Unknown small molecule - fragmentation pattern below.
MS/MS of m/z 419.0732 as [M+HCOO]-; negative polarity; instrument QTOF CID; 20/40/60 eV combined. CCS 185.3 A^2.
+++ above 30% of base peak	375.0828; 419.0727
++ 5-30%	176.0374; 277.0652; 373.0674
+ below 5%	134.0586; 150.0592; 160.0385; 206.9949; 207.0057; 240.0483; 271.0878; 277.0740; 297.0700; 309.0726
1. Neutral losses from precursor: CH2O2 (formic acid from the adduct) to 373.0674
2. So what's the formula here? C15H16F2N2O5S
3. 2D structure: c1cc2c(cc1S(=O)(=O)N1CCC(F)(F)C(CO)C1)C(=O)N(C)C2=O
